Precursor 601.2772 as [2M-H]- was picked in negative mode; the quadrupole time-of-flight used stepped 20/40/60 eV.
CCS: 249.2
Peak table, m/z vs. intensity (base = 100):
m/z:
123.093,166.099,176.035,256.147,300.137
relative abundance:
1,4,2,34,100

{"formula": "C16H19N3O3", "smiles": "Cc1ccc(NC(=O)c2cc(C(C)C)nn2C)cc1C(=O)O"}
